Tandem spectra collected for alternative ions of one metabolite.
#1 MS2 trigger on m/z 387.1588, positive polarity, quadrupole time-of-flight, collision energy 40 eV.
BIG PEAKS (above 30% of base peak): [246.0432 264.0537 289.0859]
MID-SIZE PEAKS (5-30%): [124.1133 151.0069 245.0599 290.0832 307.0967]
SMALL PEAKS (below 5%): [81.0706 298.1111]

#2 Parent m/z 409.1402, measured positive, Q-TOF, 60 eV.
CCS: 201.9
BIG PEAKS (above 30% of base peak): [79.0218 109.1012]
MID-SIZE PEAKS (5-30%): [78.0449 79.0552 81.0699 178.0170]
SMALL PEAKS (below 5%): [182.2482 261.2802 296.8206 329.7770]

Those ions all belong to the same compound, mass 386.1515 from 387.1588 as [M+H]+, 386.1510 from 409.1402 as [M+Na]+.
Best-fit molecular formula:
C20H23ClN4O2
Can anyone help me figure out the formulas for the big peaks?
from the [M+Na]+ precursor, 178.0170 C8H5ClN3+; 109.1012 C8H13+; 81.0699 C6H9+; 79.0552 C6H7+
Compound:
9-[1-(2-chlorophenyl)-5-cyclopropyl-1H-1,2,4-triazole-3-carbonyl]-6-oxa-9-azaspiro[4.5]decane
Any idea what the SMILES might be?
O=C(c1nc(C2CC2)n(-c2ccccc2Cl)n1)N1CCOC2(CCCC2)C1
